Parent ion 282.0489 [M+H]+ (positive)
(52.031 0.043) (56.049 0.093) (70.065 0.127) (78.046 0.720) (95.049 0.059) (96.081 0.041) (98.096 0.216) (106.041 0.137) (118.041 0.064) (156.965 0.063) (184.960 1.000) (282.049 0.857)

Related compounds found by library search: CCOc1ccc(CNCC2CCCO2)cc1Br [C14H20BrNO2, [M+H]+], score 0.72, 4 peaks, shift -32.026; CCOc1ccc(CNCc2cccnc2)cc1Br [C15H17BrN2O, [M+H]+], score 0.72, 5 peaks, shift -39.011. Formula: C13H16BrNO. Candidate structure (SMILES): Brc1ccc2c(c1)CCC1(CCNCC1)O2. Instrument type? Orbitrap ID-X, MSn scans merged into one pseudo-MS2. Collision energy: NCE 20/40/45/60 merged.
